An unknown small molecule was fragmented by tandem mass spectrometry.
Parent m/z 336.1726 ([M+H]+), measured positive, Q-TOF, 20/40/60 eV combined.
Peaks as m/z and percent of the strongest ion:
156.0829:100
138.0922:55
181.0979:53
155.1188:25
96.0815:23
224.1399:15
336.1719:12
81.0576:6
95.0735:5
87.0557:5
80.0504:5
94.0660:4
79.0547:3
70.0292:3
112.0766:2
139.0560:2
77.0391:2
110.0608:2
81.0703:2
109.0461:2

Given [M+H]+, one obtains M = 336.1726 - 1.0073 = 335.1653 Da.
Of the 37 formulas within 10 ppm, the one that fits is C17H22FN3O3 (+2.4 ppm, RDBE 8).
Explained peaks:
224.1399 C11H18N3O2+, loss of C6H5FO
156.0829 C8H11FNO+, loss of C9H12N2O2
155.1188 C8H15N2O+, loss of C9H8FNO2
96.0815 C6H10N+, loss of C11H13FN2O3
95.0735 C6H9N+, loss of C11H14FN2O3
87.0557 C3H7N2O+, loss of C14H16FNO2
81.0576 C5H7N+, loss of C12H16FN2O3
Explained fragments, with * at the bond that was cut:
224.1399 *CCNC(=O)NC(C)Cc1c(C)noc1C
156.0829 *NCCOc1cccc(F)c1
155.1188 *NC(C)Cc1c(C)noc1C
Record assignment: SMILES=Cc1noc(C)c1CC(C)NC(=O)NCCOc1cccc(F)c1; formula=C17H22FN3O3
